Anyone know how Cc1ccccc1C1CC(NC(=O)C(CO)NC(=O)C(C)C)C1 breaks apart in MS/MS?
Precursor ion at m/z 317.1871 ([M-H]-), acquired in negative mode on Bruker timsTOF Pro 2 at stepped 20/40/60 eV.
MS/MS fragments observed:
99.0566 : 12 / 100.0769 : 2 / 126.0563 : 5 / 169.0986 : 6 / 217.1351 : 10 / 287.1779 : 100
